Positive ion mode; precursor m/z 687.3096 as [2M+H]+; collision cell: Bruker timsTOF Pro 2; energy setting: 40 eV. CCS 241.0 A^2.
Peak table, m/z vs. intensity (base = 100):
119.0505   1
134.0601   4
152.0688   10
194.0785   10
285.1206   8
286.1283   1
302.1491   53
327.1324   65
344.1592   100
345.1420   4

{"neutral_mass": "343.1508", "formula": "C16H20F3N3O2", "smiles": "CC(=O)N1CC(NCc2cccc(C(N)=O)c2)CCC1C(F)(F)F"}
